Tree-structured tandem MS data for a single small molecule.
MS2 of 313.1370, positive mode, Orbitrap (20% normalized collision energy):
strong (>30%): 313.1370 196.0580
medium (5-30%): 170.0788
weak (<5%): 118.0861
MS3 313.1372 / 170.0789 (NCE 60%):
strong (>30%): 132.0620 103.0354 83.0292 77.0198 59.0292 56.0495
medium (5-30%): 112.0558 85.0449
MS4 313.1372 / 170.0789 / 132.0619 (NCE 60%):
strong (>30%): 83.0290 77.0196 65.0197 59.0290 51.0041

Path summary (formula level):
C12H20F3N2O4+, minus C6H9NO3 gives C6H11F3NO+, minus FH3O gives C6H8F2N+
Adduct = [M+H]+
Formula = C12H19F3N2O4
Smiles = O=C(NCC1COCCO1)N1CCC(O)(C(F)(F)F)CC1
